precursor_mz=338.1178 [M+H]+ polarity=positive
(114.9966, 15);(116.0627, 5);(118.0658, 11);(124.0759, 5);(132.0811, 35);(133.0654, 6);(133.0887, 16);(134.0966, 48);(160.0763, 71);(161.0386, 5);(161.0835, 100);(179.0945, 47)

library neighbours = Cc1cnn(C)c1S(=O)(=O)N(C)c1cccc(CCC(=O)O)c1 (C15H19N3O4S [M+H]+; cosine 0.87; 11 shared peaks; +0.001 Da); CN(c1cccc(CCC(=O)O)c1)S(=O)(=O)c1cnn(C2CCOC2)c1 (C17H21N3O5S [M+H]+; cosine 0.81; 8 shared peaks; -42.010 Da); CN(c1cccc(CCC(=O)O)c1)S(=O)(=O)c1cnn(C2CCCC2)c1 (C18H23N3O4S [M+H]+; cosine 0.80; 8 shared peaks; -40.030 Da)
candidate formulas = C15H19N3O4S (+2.7 ppm), C10H20ClN7O2S (+5.2 ppm), C12H23N3O4S2 (-7.3 ppm); 69 CHNOPSFCl formulas within 10 ppm
formula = C15H19N3O4S
rdbe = 8
smiles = CCn1nccc1S(=O)(=O)N(C)c1cccc(CCC(=O)O)c1
instrument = Bruker timsTOF Pro 2
collision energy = 40 eV
ccs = 167.5
